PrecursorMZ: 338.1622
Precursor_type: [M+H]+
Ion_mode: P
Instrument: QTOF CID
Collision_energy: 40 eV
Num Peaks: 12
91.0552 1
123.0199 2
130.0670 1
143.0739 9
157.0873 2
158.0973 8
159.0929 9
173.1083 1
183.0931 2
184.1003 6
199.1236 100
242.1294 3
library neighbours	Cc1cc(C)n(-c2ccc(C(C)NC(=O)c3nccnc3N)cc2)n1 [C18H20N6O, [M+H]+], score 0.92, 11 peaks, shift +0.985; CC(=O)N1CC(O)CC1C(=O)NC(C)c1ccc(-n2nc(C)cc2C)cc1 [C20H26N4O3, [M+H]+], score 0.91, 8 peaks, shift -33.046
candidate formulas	C13H22F3N5S (+0.4 ppm), C16H24N3O3P (-1.8 ppm), C18H19N5O2 (+3.1 ppm), C13H20ClN9 (+5.6 ppm), C13H17F2N9 (-7.6 ppm); 35 CHNOPSFCl formulas within 10 ppm
formula	C18H19N5O2
precursor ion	C18H20N5O2+
fragments	199.1236 C13H15N2+; 184.1003 C12H12N2+; 159.0929 C10H11N2+
rdbe	12
groups	amide, benzene ring, pyrazole
smiles	Cc1cc(C)n(-c2ccc(C(C)NC(=O)c3c[nH]c(=O)cn3)cc2)n1
